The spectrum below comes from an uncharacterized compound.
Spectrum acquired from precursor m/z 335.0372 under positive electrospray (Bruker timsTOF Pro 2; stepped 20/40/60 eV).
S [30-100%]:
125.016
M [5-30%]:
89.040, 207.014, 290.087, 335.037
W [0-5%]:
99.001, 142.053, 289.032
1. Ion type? [M+H]+
2. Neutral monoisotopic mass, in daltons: 334.0291
3. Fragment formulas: 289.032 C13H10ClN4S+, 125.016 C7H6Cl+, 89.040 C7H5+
4. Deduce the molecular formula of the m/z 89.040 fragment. C7H5+
5. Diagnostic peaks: 125.016 = chlorobenzyl
6. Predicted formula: C14H11ClN4O2S
7. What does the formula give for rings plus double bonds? 11
8. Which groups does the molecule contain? ester, benzene ring, thiazole, aryl chloride
9. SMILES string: O=C(Cc1csc(-c2nnc[nH]2)n1)OCc1ccc(Cl)cc1
10. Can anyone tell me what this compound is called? (4-chlorophenyl)methyl 2-[2-(4H-1,2,4-triazol-3-yl)-1,3-thiazol-4-yl]acetate
